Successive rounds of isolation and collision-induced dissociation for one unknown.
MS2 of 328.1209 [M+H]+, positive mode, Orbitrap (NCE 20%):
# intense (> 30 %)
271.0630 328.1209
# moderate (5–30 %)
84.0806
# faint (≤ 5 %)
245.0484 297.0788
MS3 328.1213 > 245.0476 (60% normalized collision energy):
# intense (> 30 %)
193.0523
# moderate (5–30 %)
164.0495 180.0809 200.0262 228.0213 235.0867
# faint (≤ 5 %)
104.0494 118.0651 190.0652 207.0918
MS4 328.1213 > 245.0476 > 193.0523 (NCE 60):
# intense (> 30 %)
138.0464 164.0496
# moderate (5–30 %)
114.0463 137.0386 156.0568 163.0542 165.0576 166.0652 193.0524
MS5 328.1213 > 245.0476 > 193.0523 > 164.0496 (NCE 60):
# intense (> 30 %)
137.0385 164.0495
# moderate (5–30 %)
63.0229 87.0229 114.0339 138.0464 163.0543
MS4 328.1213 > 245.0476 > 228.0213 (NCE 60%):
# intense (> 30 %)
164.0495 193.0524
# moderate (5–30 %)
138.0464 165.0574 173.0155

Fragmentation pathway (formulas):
C18H19ClN3O+ -(C5H9N)-> C13H10ClN2O+ -(C3O)-> C10H10ClN2+
C18H19ClN3O+ -(C5H9N)-> C13H10ClN2O+ -(H3N)-> C13H7ClNO+
{"formula": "C18H18ClN3O", "class": "Dibenzoxazepines", "name": "loxapine", "smiles": "CN1CCN(C2=Nc3ccccc3Oc3ccc(Cl)cc32)CC1"}
